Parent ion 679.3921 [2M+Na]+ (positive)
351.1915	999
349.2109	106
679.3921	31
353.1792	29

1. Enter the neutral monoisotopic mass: 328.2012
2. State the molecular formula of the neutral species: C17H24N6O
3. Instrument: Bruker timsTOF Pro 2
4. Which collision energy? 20/40/60 eV combined
5. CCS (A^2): 257.9
